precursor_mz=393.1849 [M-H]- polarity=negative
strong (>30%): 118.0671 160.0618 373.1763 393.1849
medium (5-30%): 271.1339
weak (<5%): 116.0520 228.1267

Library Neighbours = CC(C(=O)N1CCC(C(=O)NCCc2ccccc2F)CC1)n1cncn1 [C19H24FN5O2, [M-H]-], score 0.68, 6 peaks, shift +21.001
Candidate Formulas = C21H23FN6O (+1.1 ppm), C20H27F5O2 (-2.4 ppm), C11H29F2N6O5P (+4.2 ppm), C19H35ClO4S (-5.8 ppm); 86 CHNOPSFCl formulas within 10 ppm
Formula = C21H23FN6O
Fragments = 373.1763 C21H21N6O-; 271.1339 C15H16FN4-; 160.0618 C7H6N5-
Smiles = O=C(NCCc1ccccc1F)C1CCN(c2cncc(-n3cccn3)n2)CC1
Instrument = Bruker timsTOF Pro 2
Collision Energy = 20 eV
Ccs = 199.9
